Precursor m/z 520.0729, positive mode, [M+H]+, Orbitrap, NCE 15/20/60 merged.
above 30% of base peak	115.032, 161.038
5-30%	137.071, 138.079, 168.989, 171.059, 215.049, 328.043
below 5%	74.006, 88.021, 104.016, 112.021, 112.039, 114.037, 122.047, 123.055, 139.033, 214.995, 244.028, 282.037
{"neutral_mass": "519.0665", "formula": "C16H21N7O7S3", "precursor_ion": "C16H22N7O7S3+", "fragments": "161.038 C5H9N2O2S+, 139.033 C6H7N2S+, 122.047 C6H6N2O+, 115.032 C4H7N2S+, 112.021 C5H6NS+, 74.006 C2H4NS+", "class": "Beta lactams", "smiles": "COC1(NC(=O)CSCC(N)C(=O)O)C(=O)N2C(C(=O)O)=C(CSc3nnnn3C)CSC21", "name": "Cefminox"}
